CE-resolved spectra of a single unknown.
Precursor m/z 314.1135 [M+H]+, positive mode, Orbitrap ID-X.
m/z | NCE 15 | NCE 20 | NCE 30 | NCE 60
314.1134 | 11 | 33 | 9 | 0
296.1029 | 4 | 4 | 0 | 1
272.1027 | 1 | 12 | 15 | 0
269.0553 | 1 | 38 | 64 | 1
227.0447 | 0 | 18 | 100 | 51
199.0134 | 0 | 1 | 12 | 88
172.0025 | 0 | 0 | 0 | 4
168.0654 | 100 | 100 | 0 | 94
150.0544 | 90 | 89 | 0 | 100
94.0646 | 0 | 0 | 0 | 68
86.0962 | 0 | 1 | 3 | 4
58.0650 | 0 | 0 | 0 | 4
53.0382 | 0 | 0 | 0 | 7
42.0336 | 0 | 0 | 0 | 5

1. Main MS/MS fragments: 272.1027 C14H14N3O3+; 269.0553 C14H9N2O4+; 150.0544 C8H8NO2+; 94.0646 C6H8N+
2. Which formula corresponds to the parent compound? C16H15N3O4
3. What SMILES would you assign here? c1c(NC(=O)c2c(C)cc(C)[nH]c2=O)ccc2c1NC(=O)CO2
